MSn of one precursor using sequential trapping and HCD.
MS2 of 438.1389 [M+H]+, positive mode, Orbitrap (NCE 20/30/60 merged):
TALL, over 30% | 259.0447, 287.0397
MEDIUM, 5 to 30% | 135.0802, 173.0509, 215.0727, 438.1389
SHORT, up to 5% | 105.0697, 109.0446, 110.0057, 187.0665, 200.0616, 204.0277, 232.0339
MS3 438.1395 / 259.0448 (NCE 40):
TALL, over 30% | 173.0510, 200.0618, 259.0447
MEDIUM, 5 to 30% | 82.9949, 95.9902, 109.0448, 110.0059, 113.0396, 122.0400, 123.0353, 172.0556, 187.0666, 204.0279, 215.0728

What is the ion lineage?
C22H21FN5O2S+, minus C10H13NO2 gives C12H8FN4S+
FORMULA	C22H20FN5O2S
SMILES	COc1ccccc1CCNC(=O)CSc1nnc2ccc(-c3ccc(F)cc3)nn12
